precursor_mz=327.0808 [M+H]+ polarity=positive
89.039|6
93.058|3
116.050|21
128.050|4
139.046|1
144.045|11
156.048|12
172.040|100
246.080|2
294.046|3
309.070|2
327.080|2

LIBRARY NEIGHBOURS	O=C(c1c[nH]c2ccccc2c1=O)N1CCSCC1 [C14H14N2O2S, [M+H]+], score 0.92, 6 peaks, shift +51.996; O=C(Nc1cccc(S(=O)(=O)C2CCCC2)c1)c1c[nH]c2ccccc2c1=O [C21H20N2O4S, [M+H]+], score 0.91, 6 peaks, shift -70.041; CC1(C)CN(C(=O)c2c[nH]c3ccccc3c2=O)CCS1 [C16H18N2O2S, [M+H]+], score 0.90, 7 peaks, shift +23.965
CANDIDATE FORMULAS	C10H20ClN4O2PS (+0.7 ppm), C17H14N2O3S (+3.1 ppm), C14H12F2N2O5 (+6.4 ppm), C8H17F3N2O6S (-7.4 ppm), C8H13F2N6O4P (+9.6 ppm); 86 CHNOPSFCl formulas within 10 ppm
FORMULA	C17H14N2O3S
FRAGMENTS	172.040 C10H6NO2+; 156.048 C7H10NOS+; 116.050 C8H6N+
NAME	N-(3-methanesulfinylphenyl)-4-oxo-1,4-dihydroquinoline-3-carboxamide
SMILES	CS(=O)c1cccc(NC(=O)c2c[nH]c3ccccc3c2=O)c1
INSTRUMENT	Bruker timsTOF Pro 2
COLLISION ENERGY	stepped 20/40/60 eV
CCS	169.0
